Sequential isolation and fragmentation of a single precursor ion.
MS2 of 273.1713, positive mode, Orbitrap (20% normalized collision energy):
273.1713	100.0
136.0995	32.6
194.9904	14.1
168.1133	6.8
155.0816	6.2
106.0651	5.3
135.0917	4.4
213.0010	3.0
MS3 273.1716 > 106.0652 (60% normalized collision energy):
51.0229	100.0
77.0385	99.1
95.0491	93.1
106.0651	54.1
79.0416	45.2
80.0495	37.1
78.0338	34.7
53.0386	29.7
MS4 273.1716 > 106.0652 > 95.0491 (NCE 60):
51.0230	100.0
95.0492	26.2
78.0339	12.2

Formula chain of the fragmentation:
C15H21N4O+ -(C8H13N3O)-> C7H8N+
adduct: [M+H]+
formula: C15H20N4O
smiles: CC(C)n1ccc(C(=O)N(C)C(C)c2ccncc2)n1
name: N-methyl-1-(propan-2-yl)-N-[1-(pyridin-4-yl)ethyl]-1H-pyrazole-3-carboxamide
